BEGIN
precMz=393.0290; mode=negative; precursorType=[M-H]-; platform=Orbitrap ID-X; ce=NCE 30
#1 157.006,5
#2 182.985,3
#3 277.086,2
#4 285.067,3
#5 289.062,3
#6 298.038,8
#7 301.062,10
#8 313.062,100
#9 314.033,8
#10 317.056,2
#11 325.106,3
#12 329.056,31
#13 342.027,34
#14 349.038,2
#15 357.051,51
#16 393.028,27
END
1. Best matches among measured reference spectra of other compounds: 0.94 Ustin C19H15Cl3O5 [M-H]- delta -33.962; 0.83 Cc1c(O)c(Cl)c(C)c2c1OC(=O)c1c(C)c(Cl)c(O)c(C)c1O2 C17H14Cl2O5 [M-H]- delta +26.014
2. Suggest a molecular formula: C19H16Cl2O5
3. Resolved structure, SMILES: CC=C(C)c1c(Cl)c(O)c(C)c2c1Oc1cc(O)c(Cl)c(C)c1C(=O)O2
4. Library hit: Ustin II
